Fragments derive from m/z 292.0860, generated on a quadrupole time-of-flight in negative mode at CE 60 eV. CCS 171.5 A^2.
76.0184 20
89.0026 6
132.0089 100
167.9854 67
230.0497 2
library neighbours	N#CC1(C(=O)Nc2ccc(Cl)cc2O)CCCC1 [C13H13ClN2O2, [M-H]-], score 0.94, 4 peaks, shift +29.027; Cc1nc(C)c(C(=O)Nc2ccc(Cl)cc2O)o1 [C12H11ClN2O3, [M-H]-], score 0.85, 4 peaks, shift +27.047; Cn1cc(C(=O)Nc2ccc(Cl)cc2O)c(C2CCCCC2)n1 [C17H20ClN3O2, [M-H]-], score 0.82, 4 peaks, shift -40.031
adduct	[M-H]-
formula	C14H16ClN3O2
precursor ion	C14H15ClN3O2-
smiles	c1(C(C)C)cc(C(=O)Nc2ccc(Cl)cc2O)n(C)n1
